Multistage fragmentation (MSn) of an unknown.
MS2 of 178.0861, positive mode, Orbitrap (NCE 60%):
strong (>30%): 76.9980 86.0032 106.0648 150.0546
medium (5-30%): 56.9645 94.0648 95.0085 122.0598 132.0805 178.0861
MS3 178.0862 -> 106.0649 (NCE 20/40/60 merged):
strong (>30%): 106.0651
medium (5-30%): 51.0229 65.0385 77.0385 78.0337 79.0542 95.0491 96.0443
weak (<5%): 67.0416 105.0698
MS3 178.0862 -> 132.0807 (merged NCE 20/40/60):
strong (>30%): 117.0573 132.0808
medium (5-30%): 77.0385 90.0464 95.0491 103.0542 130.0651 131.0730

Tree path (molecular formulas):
C10H12NO2+ -(C3H4O2)-> C7H8N+
C10H12NO2+ -(CH2O2)-> C9H10N+
1. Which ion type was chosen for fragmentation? [M+H]+
2. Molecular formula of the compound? C10H11NO2
3. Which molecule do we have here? 5,6,7,8-Tetrahydroquinoline-4-carboxylic acid
4. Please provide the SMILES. O=C(O)c1ccnc2c1CCCC2
